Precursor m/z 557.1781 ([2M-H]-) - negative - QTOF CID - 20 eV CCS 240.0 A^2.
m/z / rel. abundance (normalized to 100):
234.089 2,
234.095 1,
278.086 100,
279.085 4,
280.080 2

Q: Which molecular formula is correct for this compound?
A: C14H17NO3S
Q: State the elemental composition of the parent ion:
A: C28H33N2O6S2-
Q: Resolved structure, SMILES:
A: O=C(O)c1ccc(CNC(=O)C2CCSCC2)cc1
